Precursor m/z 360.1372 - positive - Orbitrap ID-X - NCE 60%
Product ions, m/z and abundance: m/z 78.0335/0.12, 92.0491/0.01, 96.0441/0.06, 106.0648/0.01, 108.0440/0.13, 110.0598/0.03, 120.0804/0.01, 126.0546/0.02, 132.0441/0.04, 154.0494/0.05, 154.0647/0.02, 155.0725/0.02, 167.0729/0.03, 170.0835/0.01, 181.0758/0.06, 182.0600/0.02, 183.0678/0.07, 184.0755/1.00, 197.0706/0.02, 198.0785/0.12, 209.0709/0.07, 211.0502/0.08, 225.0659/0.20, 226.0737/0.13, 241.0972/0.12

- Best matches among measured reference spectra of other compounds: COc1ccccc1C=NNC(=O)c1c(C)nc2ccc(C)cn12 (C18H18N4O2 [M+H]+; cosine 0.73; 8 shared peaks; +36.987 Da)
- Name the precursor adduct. [M+H]+
- Which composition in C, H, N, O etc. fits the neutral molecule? C18H21N3O3S
- In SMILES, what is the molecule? c1(CN=S2(=O)CCCC2)cccc(NC(=O)c2ncccc2OC)c1
